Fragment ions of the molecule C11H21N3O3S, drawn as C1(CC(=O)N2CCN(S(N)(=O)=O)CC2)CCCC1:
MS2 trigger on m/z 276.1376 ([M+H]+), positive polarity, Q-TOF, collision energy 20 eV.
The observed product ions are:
276.1389:37[C11H22N3O3S+] 197.1654:100[C11H21N2O+] 166.0651:87[C4H12N3O2S+] 149.0388:22[C4H9N2O2S+] 111.0809:35[C7H11O+] 87.0924:87[C4H11N2+] 83.0862:53[C6H11+]
